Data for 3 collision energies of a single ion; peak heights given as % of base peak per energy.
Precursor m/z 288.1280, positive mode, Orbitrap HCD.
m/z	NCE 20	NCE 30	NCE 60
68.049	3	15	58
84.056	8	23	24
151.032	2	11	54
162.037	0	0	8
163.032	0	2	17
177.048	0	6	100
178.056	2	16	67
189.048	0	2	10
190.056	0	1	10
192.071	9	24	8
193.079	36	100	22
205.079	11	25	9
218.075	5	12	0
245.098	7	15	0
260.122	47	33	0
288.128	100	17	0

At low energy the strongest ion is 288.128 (C14H18N5S+), but at high energy 177.048 (C9H9N2S+) outgrows it.
PRECURSOR_TYPE:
[M+H]+
Formula:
C14H17N5S
Which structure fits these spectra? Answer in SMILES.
CC(C)c1nc2ccc(NCc3cnnn3C)cc2s1
